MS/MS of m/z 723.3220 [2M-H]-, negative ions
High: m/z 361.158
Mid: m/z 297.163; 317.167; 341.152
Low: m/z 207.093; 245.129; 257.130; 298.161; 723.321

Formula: C19H23FN2O4
Smiles: O=C(Nc1cccc(C(=O)N2CCC(F)(C(=O)O)C2)c1)C1CCCCC1
Instrument: Bruker timsTOF Pro 2
Collision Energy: 20/40/60 eV combined
Ccs: 265.7
